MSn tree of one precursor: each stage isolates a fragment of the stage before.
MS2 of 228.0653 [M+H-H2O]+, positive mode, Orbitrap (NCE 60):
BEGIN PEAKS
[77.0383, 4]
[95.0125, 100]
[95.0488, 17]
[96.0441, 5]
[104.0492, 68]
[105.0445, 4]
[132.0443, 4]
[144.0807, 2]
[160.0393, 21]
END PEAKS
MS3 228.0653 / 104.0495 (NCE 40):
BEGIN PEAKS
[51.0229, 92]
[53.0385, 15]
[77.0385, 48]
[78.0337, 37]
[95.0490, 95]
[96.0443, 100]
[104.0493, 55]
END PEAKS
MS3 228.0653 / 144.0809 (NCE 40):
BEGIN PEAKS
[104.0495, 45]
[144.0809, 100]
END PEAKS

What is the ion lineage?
C13H10NO3+, minus C6H4O3 gives C7H6N+
C13H10NO3+, minus C3O3 gives C10H10N+
Formula: C13H11NO4
Smiles: Cc1cccc(C(=O)O)c1NC(=O)c1ccco1
Name: 2-(furan-2-amido)-3-methylbenzoic acid
